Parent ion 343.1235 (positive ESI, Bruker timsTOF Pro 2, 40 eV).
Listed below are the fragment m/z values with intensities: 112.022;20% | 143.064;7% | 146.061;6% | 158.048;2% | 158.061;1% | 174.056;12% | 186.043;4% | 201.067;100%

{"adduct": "[M+H]+", "neutral_mass": "342.1150", "precursor_ion": "C17H19N4O2S+", "fragments": "201.067 C11H9N2O2+, 186.043 C10H6N2O2+, 143.064 C6H11N2S+, 112.022 C5H6NS+", "formula": "C17H18N4O2S", "rdbe": "11", "groups": "amide, methoxy, benzene ring, pyrazole, thiazole", "smiles": "c1(OC)ccc(-c2n[nH]cc2C(=O)N(C)Cc2csc(C)n2)cc1"}
